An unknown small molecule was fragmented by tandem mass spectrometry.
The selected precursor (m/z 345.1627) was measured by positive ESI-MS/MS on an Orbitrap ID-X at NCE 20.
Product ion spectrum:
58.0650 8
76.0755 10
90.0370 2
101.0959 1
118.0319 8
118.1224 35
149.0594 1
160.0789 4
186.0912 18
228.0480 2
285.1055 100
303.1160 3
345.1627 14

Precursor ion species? [M+H]+
Write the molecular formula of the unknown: C19H24N2O2S
Structure, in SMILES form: CC(C)OCCCNC(=S)Nc1ccc(Oc2ccccc2)cc1
